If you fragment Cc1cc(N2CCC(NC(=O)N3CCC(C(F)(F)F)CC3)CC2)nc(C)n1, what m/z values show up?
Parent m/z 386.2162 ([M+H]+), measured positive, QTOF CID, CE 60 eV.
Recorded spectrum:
109.0762[39] <C6H9N2+>
136.0876[393]
138.0665[51] <C6H8N3O+>
151.0872[22] <C8H11N2O+>
162.1033[28]
164.0827[24]
190.1345[520]
233.1404[1000] <C12H17N4O+>
CCS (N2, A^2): 199.4
